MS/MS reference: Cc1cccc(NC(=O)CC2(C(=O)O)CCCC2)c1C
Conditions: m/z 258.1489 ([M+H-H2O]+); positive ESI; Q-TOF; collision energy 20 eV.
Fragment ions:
258.149(285)
230.155(1000)
188.144(76)
148.076(454)
122.096(23)
105.070(37)
83.086(392)
Ion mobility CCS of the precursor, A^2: 163.3
